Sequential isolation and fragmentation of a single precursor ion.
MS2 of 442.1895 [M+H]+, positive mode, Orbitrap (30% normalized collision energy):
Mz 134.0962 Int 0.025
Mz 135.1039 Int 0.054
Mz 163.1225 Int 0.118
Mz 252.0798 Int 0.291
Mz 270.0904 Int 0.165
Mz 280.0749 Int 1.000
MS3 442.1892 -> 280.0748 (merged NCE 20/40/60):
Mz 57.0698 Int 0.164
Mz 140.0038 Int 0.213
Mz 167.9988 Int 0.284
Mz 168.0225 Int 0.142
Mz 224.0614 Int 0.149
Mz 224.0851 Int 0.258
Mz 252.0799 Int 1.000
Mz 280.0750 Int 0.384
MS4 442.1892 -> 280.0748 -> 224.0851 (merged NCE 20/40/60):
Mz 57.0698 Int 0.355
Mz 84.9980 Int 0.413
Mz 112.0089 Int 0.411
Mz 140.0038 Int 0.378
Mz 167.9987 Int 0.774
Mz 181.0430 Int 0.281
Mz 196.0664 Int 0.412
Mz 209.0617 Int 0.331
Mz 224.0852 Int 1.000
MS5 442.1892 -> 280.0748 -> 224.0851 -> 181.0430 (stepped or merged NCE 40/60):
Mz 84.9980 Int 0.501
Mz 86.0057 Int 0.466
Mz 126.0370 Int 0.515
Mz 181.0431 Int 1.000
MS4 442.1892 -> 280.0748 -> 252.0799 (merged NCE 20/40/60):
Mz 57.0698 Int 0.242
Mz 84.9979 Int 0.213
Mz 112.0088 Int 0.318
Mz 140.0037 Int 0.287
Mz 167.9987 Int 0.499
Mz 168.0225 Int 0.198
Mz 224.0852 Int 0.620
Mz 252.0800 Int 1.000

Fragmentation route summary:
C22H28N5O3S+ -(C10H14N2)-> C12H14N3O3S+ -(C2O2)-> C10H14N3OS+ -(C2H5N)-> C8H9N2OS+
C22H28N5O3S+ -(C10H14N2)-> C12H14N3O3S+ -(CO)-> C11H14N3O2S+
Question: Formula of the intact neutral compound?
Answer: C22H27N5O3S
Question: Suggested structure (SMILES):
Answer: CC(C)CN1C(=O)CSc2cnn(CC(=O)N3CCN(c4ccccc4)CC3)c(=O)c21
